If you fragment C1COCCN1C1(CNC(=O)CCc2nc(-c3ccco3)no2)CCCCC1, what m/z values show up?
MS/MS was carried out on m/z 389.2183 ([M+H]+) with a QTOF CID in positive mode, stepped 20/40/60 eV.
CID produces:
# STRONG (30-100%)
389.218 [C20H29N4O4+] 302.151 [C16H20N3O3+] 100.040
# MEDIUM (5-30%)
88.076 [C4H10NO+] 95.086 [C7H11+] 194.119 [C11H16NO2+] 208.073 [C9H10N3O3+] 163.051 [C8H7N2O2+] 120.045
# WEAK (0-5%)
191.046 [C9H7N2O3+] 82.029 [C4H4NO+] 135.056 [C7H7N2O+] 121.041 [C6H5N2O+] 72.045 [C3H6NO+]
